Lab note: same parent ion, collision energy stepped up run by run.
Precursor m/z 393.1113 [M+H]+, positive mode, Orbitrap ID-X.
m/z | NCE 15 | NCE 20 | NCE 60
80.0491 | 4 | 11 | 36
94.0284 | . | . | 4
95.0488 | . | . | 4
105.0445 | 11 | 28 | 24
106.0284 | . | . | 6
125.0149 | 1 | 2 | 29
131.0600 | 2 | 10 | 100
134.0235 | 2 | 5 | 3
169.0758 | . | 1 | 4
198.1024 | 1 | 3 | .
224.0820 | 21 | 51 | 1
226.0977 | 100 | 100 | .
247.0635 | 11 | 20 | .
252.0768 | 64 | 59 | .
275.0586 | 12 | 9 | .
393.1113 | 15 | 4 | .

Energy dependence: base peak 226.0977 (C13H12N3O+) at low CE -> 131.0600 (C8H7N2+) at high CE.
Best-fit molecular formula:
C21H17ClN4O2
Propose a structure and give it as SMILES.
O=C(NCc1cccc(Cl)c1)c1cccn1Cc1nc(-c2ccccc2)no1
